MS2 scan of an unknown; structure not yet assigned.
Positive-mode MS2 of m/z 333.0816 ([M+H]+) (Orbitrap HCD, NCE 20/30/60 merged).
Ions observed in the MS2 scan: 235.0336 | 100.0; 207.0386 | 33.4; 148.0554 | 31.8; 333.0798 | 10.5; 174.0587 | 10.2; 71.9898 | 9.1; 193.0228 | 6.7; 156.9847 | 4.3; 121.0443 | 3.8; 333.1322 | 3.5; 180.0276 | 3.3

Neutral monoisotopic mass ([M+H]+): 333.0816 - 1.0073 = 332.0743 Da
Taking C15H13FN4O2S from the 43 candidates at 5 ppm (0.0 ppm error, RDBE 11).
Fragment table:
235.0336 C11H8FN2OS+, loss of C4H6N2O
207.0386 C10H8FN2S+, loss of C5H6N2O2
193.0228 C9H6FN2S+, loss of C6H8N2O2
71.9898 C2H2NS+, loss of C13H12FN3O2
Structural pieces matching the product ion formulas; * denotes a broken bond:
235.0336 *C(=O)CSc1nccn1-c1ccc(F)cc1
207.0386 *CSc1nccn1-c1ccc(F)cc1
193.0228 *Sc1nccn1-c1ccc(F)cc1
The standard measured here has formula C15H13FN4O2S and structure Cc1cc(NC(=O)CSc2nccn2-c2ccc(F)cc2)no1.
